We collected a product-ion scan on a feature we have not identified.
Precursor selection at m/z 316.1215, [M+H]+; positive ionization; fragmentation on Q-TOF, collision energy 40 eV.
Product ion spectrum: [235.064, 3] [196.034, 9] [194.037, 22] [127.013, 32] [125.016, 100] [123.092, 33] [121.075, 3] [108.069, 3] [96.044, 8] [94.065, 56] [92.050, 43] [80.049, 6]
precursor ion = C17H19ClN3O+
fragments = 194.037 C10H9ClNO+, 125.016 C7H6Cl+, 123.092 C7H11N2+, 121.075 C7H9N2+, 96.044 C5H6NO+, 94.065 C6H8N+, 92.050 C6H6N+, 80.049 C5H6N+
formula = C17H18ClN3O
smiles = CN1C(=O)CC(NCc2cccc(Cl)c2)C1c1cccnc1
